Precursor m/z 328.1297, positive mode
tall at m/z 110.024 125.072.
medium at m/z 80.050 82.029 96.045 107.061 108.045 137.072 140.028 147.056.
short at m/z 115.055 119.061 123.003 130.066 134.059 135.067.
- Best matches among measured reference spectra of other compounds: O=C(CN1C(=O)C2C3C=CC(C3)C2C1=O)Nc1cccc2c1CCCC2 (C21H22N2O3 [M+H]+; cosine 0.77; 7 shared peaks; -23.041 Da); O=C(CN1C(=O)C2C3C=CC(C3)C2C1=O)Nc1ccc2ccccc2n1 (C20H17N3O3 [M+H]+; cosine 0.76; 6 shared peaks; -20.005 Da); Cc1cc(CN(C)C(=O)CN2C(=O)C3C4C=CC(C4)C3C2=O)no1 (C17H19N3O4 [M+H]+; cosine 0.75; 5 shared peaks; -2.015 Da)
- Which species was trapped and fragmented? [M+H]+
- Write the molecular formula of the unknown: C17H17N3O4
- Assigned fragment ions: 125.072 C6H9N2O+; 110.024 C5H4NO2+; 108.045 C6H6NO+; 96.045 C5H6NO+; 82.029 C4H4NO+
- Substance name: 2-{3,5-dioxo-4-azatricyclo[5.2.1.0,2,6]dec-8-en-4-yl}-N-(3-hydroxy-6-methylpyridin-2-yl)acetamide
- Annotated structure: Cc1ccc(O)c(NC(=O)CN2C(=O)C3C4C=CC(C4)C3C2=O)n1
- Instrument: Bruker timsTOF Pro 2
- Energy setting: 60 eV
- Collision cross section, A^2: 175.0
